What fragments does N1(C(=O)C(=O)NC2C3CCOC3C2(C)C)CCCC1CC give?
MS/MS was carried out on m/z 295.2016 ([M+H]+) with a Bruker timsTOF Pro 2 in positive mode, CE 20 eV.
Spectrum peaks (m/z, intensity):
major, 30-100%: 125.0966 / 295.2023. moderate, 5-30%: 126.0933 / 171.1137 / 225.1246. minor, 0-5%: 95.0861 / 97.0653 / 100.1128 / 107.0863 / 213.1245.
